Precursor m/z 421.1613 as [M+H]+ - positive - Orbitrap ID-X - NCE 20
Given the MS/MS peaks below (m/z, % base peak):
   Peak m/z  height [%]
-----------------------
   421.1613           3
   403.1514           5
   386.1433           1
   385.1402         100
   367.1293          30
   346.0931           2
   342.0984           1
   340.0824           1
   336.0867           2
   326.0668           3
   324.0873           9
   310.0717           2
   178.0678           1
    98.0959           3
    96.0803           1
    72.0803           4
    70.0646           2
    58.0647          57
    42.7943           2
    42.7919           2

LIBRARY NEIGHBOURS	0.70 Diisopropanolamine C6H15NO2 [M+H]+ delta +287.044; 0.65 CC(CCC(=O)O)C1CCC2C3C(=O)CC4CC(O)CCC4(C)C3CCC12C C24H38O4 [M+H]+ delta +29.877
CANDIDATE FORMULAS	C21H28N2O3S2 (-0.3 ppm), C13H21F5N6O4 (-1.0 ppm), C29H24OS (-1.8 ppm), C11H29N6O7PS (-3.8 ppm); 95 CHNOPSFCl formulas within 5 ppm
FORMULA	C21H28N2O3S2
NEUTRAL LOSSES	H2O (water) to 403.1514; H4O2 (two waters) to 385.1402
SMILES	C1CC(O)(c2ccsc2C(=O)c2sccc2C2(O)CCN(C)CC2)CCN1C
